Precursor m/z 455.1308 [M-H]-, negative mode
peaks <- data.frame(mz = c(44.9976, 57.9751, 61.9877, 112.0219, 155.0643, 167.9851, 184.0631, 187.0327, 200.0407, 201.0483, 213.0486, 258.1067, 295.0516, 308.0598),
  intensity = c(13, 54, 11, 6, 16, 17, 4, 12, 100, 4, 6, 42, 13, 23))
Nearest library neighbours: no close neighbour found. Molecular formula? C23H25ClN4O2S. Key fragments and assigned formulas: 258.1067 C14H16N3S-; 213.0486 C12H9N2S-; 200.0407 C11H8N2S-; 167.9851 C7H3ClNO2-; 155.0643 C7H11N2S-; 57.9751 CNS-. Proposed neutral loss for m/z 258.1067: C9H8ClNO2. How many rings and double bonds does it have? 13. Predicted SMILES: COc1ccc(NC(=O)CSC2=NC3(CCN(C)CC3)N=C2c2ccccc2)cc1Cl. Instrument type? Orbitrap ID-X. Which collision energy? NCE 60.
